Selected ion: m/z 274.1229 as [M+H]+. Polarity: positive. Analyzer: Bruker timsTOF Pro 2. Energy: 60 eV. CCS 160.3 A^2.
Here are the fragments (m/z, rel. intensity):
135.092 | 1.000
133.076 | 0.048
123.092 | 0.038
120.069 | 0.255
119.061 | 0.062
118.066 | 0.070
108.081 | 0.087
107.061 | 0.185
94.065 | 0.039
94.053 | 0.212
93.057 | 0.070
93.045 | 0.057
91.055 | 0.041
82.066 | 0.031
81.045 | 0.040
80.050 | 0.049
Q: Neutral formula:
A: C11H19N3O3S
Q: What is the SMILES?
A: COCCS(=O)(=O)NCc1cn2c(n1)CCCC2
